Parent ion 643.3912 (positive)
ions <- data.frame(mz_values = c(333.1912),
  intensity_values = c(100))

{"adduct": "[2M+Na]+", "formula": "C15H26N4O3", "instrument": "Bruker timsTOF Pro 2", "collision_energy": "40 eV", "ccs": "274.6"}
